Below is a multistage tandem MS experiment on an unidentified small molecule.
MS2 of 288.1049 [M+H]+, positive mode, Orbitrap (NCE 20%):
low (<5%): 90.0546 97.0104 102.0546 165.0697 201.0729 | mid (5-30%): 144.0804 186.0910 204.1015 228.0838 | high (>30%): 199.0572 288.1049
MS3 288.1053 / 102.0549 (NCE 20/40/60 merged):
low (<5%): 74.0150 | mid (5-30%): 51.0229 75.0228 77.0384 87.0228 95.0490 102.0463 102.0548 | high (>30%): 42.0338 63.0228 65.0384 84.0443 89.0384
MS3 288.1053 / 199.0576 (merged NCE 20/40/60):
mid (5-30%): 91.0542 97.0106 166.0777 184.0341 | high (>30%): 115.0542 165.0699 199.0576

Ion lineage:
C16H18NO2S+, minus C12H10S gives C4H8NO2+
C16H18NO2S+, minus C3H7NO2 gives C13H11S+
Molecular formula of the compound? C16H17NO2S. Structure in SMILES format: O=C(O)CCN1CCc2ccccc2C1c1cccs1.
